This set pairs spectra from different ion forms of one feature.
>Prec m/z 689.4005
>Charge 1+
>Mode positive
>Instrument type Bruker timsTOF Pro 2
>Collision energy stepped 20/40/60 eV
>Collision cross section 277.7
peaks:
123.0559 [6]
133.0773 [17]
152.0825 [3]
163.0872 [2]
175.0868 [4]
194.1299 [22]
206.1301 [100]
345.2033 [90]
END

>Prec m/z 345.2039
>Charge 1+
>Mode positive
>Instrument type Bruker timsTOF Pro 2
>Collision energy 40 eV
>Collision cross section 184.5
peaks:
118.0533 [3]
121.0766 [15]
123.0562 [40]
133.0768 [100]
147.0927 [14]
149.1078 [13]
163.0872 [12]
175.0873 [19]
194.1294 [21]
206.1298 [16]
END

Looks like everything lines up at 344.1966 from 689.4005 as [2M+H]+, 344.1966 from 345.2039 as [M+H]+ neutral.
Q: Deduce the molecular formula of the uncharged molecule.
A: C17H24N6O2
Q: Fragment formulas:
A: from the [2M+H]+ precursor, 345.2033 C17H25N6O2+; 206.1301 C11H16N3O+; 194.1299 C10H16N3O+; 133.0773 C8H9N2+; 123.0559 C6H7N2O+
Q: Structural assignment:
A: Cc1cc(C(=O)NCC2CCC(=O)N(C)C2c2cnn(C)c2)nn1C
